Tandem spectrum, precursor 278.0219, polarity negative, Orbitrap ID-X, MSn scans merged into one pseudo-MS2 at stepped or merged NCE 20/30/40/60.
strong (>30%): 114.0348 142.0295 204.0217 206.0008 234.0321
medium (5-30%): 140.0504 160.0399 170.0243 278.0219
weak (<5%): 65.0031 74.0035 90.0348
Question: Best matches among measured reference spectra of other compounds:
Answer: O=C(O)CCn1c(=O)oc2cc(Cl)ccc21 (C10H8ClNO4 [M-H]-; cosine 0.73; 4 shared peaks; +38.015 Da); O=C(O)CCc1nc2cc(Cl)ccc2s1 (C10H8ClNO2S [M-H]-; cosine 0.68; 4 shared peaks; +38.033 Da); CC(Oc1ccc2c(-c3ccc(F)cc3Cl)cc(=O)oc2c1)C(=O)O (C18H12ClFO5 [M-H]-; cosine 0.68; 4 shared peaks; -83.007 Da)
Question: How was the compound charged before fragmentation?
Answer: [M-H]-
Question: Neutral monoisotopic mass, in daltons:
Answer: 279.0298
Question: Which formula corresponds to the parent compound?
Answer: C13H10ClNO4
Question: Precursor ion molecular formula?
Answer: C13H9ClNO4-
Question: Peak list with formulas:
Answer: 234.0321 C12H9ClNO2-, 206.0008 C10H5ClNO2-, 204.0217 C11H7ClNO-
Question: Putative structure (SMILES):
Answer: O=C(O)c1c[nH]cc1-c1cc(Cl)c2c(c1)OCCO2
